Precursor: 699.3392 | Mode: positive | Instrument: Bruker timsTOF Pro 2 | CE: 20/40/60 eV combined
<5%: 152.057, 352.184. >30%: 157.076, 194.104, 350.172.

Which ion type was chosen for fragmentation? [2M+H]+. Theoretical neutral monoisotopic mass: 349.1651. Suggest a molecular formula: C18H19N7O. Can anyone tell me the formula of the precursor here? C36H39N14O2+. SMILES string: CC(C)n1cc(C#N)c(NC(=O)NCc2ncc(-c3ccccc3)[nH]2)n1.
